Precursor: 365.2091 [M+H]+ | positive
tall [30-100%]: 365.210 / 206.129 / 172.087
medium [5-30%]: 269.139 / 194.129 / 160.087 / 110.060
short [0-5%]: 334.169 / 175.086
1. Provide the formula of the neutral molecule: C20H24N6O
2. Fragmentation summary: 206.129 C11H16N3O+; 194.129 C10H16N3O+; 172.087 C10H10N3+
3. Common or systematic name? (4S,5R)-5-(1,5-dimethyl-1H-pyrazol-4-yl)-1-methyl-4-{[(8-methylquinazolin-4-yl)amino]methyl}pyrrolidin-2-one
4. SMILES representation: Cc1cccc2c(NCC3CC(=O)N(C)C3c3cnn(C)c3C)ncnc12
5. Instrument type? Bruker timsTOF Pro 2
6. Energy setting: 20 eV
7. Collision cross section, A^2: 189.4
